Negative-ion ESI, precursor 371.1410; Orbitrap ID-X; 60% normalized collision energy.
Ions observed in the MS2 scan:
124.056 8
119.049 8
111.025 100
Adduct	[M-H]-
Neutral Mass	372.1485
Formula	C20H21FN2O4
Smiles	O(CC(=O)NCC(=O)N1CCOC(c2ccccc2)C1)c1ccc(F)cc1
